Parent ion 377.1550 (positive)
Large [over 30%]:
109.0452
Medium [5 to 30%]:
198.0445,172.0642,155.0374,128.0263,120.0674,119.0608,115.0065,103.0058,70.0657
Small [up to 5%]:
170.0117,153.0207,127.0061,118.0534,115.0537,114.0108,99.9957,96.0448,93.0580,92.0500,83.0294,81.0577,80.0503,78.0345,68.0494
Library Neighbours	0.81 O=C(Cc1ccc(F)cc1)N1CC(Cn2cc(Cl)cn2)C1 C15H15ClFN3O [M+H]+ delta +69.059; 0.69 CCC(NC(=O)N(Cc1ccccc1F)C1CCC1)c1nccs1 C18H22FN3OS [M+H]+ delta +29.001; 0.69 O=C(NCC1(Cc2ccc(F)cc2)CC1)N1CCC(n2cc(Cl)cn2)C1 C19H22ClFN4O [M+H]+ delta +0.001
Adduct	[M+H]+
Formula	C19H22ClFN4O
Smiles	O=C(NCC1(c2ccc(F)cc2)CCC1)N1CCC(n2cc(Cl)cn2)C1
Instrument	Bruker timsTOF Pro 2
Collision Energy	60 eV
Ccs	178.8
